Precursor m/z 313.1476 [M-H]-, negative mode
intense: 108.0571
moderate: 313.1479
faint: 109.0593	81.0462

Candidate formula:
C17H19FN4O
Formula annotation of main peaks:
108.0571 C5H6N3-
What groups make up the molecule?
urea; benzene ring; aryl fluoride
Translate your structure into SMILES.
Cc1nnccc1NC(=O)NCC1(c2cccc(F)c2)CCC1
Instrument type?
Bruker timsTOF Pro 2
Which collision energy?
stepped 20/40/60 eV
Collision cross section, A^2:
179.9
